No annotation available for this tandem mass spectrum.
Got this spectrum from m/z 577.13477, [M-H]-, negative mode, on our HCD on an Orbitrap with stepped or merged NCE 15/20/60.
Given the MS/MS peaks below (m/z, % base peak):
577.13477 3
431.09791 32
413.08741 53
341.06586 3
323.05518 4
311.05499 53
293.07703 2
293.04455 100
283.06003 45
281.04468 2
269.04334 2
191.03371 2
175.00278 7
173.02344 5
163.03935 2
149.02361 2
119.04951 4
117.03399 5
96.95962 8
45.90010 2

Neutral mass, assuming [M-H]-: 577.13477 + 1.0073 = 578.1420 Da.
5 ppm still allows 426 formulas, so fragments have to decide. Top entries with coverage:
C22H21F3N10O4S +0.1 ppm, 100%
C28H28F2O9S -0.3 ppm, 100%
C24H24F6N4O4S -0.3 ppm, 100%
C30H26O12 -0.7 ppm, 97%
Coverage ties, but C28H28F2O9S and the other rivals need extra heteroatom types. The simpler C30H26O12 is right (-0.7 ppm; RDBE 18).
Top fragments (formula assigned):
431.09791 C21H19O10-, loss of a coumaroyl unit (C9H6O2)
413.08741 C21H17O9-, loss of C9H8O3
311.05499 C17H11O6-, loss of C13H14O6
293.04455 C17H9O5-, loss of C13H16O7
283.06003 C16H11O5-, loss of C14H14O7
Interpreted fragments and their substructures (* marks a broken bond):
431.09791 *OC1C(c2c(O)cc(O)c3c(=O)cc(-c4ccc(O)cc4)oc23)OC(CO)C(O)C1O
413.08741 *C1C(c2c(O)cc(O)c3c(=O)cc(-c4ccc(O)cc4)oc23)OC(CO)C(O)C1O
283.06003 *C(*)c1c(O)cc(O)c2c(=O)cc(-c3ccc(O)cc3)oc12
Pathway/superclass/class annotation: Shikimates and Phenylpropanoids / Flavonoids
Genus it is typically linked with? Trigonella
The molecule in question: Vitexin 2''-O-p-coumarate (C30H26O12), SMILES O=C(C=Cc1ccc(O)cc1)OC1C(c2c(O)cc(O)c3c(=O)cc(-c4ccc(O)cc4)oc23)OC(CO)C(O)C1O.
